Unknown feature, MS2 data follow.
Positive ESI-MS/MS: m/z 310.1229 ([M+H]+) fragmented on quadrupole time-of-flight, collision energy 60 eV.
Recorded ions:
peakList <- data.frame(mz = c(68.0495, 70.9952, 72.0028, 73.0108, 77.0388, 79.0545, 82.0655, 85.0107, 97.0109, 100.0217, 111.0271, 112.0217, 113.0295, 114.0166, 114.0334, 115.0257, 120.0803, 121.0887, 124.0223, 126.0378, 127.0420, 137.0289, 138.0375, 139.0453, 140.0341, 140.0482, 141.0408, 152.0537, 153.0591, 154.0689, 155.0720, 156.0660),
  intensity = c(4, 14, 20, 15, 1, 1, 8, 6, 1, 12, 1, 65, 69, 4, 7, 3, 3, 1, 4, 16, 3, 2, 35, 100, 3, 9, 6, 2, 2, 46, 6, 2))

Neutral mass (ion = [M+H]+): 310.1229 - 1.0073 = 309.1156 Da.
Against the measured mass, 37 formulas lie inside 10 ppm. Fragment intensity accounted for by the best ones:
C11H20FN3O4S -0.7 ppm, 99%
C12H24NO4PS -2.4 ppm, 98%
C14H19N3O3S +2.9 ppm, 99%
C8H20N7O2PS +6.3 ppm, 100%
C14H19N3O3S and C8H20N7O2PS explain the fragments about equally well. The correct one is C14H19N3O3S (+2.9 ppm, RDBE 7).
Proposed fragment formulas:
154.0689 C8H12NS+, loss of C6H8N2O3
139.0453 C7H9NS+, loss of C7H11N2O3
138.0375 C7H8NS+, loss of C7H12N2O3
126.0378 C6H8NS+, loss of C8H12N2O3
100.0217 C4H6NS+, loss of C10H14N2O3
Suggested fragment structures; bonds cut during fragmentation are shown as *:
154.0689 *C(C)(CC)c1nc(C)cs1
126.0378 *C(*)(C)c1nc(C)cs1
100.0217 *c1nc(C)cs1
Match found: C14H19N3O3S / O(CC)c1cc(C(=O)NC(C)(CC)c2nc(C)cs2)on1
Be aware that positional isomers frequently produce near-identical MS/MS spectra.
